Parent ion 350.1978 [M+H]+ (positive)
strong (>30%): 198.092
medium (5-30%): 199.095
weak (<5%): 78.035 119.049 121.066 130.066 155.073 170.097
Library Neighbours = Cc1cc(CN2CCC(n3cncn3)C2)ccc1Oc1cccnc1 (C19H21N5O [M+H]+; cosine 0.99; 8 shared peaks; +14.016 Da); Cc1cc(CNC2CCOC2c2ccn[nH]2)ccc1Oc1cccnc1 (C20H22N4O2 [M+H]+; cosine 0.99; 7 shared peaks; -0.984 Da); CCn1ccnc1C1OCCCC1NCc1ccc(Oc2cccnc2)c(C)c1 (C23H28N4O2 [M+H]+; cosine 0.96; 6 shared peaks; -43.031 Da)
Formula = C20H23N5O
Precursor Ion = C20H24N5O+
Rdbe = 12
Smiles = Cc1cc(CN2CCC(n3cncn3)CC2)ccc1Oc1cccnc1
Instrument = Bruker timsTOF Pro 2
Collision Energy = 40 eV
Ccs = 192.1
